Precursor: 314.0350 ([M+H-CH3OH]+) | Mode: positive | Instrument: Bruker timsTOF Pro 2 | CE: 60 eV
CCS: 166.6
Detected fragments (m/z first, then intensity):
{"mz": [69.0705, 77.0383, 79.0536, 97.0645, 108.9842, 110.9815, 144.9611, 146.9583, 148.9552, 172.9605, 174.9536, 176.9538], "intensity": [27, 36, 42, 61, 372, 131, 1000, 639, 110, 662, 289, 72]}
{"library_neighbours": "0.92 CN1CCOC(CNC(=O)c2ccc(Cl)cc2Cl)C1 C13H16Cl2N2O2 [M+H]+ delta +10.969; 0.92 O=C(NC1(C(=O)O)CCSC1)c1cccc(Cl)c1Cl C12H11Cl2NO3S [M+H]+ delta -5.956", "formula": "C15H17Cl2NO4", "diagnostic_ions": "77.0383 = phenyl", "smiles": "COC(=O)C1(CNC(=O)c2cc(Cl)ccc2Cl)CCOCC1"}
